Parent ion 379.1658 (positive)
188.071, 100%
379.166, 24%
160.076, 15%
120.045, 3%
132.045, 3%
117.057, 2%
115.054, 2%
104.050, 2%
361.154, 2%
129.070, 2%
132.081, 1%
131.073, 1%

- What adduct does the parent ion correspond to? [M+H]+
- Formulas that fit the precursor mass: C15H22N8O2S (-0.3 ppm), C22H22N2O4 (+1.5 ppm), C11H25ClF2N6O4 (-2.3 ppm), C25H21F3 (-2.7 ppm), C19H24ClFN4O (-9.9 ppm); 103 CHNOPSFCl formulas within 10 ppm
- Top-ranked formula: C22H22N2O4
- MS2 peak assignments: 188.071 C11H10NO2+; 160.076 C10H10NO+; 132.045 C8H6NO+; 120.045 C7H6NO+
- Groups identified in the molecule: carboxylic acid; amide; lactam; benzene ring; pyrrolidine
- What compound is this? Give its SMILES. O=C(O)C1CN(C(=O)c2ccc(N3CCCC3=O)cc2)CC1c1ccccc1
- Which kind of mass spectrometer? Bruker timsTOF Pro 2
- Which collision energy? stepped 20/40/60 eV
- Collision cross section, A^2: 197.2
